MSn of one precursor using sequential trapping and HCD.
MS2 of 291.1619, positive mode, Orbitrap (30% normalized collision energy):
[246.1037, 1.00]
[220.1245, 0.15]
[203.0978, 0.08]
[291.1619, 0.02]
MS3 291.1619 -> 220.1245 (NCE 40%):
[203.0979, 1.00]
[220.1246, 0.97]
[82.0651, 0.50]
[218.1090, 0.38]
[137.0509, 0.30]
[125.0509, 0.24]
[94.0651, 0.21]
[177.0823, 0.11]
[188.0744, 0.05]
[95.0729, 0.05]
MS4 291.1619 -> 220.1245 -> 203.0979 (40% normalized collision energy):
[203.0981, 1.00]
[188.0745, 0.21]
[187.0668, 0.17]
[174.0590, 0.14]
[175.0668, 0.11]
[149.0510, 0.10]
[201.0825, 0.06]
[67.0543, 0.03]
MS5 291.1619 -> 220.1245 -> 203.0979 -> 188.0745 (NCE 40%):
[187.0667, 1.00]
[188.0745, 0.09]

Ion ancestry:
C15H20FN4O+ -(C3H5NO)-> C12H15FN3+ -(H3N)-> C12H12FN2+ -(CH3)-> C11H9FN2+
1. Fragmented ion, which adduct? [M+H]+
2. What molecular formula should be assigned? C15H19FN4O
3. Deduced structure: n1c(C2CCN(C(=O)NCC)CC2)[nH]c2cccc(F)c12
